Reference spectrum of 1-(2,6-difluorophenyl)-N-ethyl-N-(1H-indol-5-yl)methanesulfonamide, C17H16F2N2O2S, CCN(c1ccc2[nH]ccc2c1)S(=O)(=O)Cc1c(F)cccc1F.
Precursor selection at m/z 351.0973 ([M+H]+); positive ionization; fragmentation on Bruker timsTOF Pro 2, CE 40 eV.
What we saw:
- 101.0211 | 4
- 118.0593 | 4
- 127.0322 | 5
- 127.0360 | 26 (C7H5F2+)
- 127.0389 | 8
- 131.0588 | 5 (C8H7N2+)
- 132.0683 | 100 (C8H8N2+)
- 145.0788 | 3
- 147.0570 | 3
- 147.0594 | 4
- 148.0187 | 8
- 148.0222 | 17
- 148.0263 | 8
- 148.0643 | 3
- 156.0703 | 3
- 185.0616 | 4
- 189.0411 | 7 (C8H9F2NS+)
- 189.0491 | 44
- 237.0821 | 4
- 285.1182 | 6
CCS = 167.3
